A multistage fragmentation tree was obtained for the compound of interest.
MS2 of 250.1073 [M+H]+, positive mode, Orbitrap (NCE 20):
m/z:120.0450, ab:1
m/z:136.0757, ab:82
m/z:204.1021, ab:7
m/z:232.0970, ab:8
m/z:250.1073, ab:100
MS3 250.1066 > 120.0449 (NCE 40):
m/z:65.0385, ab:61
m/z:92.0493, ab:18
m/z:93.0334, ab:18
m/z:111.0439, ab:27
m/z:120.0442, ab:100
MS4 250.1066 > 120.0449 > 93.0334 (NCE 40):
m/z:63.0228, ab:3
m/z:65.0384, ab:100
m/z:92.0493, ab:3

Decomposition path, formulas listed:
C13H16NO4+ -(C6H10O3)-> C7H6NO+ -(CHN)-> C6H5O+
formula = C13H15NO4
smiles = COc1ccccc1N1CC(C(=O)O)CCC1=O
